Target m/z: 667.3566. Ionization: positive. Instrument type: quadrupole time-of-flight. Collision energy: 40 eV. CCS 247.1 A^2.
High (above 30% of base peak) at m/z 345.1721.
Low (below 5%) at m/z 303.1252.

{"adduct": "[2M+Na]+", "formula": "C16H26N4OS", "fragments": "345.1721 C16H26N4NaOS+", "groups": "amide; thioether; piperidine", "smiles": "CCCNC(=O)C1CCCN(c2ccc(SC(C)C)nn2)C1"}
